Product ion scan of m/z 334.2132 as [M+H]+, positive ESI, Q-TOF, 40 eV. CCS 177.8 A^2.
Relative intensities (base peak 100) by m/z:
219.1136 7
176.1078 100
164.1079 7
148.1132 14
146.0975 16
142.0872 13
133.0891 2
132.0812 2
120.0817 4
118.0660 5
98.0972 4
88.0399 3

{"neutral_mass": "333.2052", "precursor_ion": "C18H28N3O3+", "fragments": "219.1136 C12H15N2O2+, 176.1078 C11H14NO+, 148.1132 C10H14N+, 146.0975 C10H12N+, 142.0872 C7H12NO2+", "formula": "C18H27N3O3", "rdbe": "7", "groups": "alcohol; aniline nitrogen; urea; benzene ring; piperidine; morpholine", "smiles": "O=C(NCc1ccccc1N1CCOCC1)N1CCCC(CO)C1"}
